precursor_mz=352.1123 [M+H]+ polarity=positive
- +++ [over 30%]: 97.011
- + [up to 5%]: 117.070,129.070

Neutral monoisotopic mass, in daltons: 351.1041
Formulas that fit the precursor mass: C16H18FN3O3S (-0.8 ppm), C19H17N3O2S (+2.5 ppm), C12H21ClF3NO5 (-2.9 ppm), C15H17N3O7 (-4.6 ppm), C9H23FN3O6PS (+6.0 ppm); 95 CHNOPSFCl formulas within 10 ppm
State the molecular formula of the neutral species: C19H17N3O2S
Translate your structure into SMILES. O=C(c1ccc(=O)[nH]n1)N(Cc1cccs1)C1Cc2ccccc2C1
Instrument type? Bruker timsTOF Pro 2
Which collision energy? 40 eV
Collision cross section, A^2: 268.2
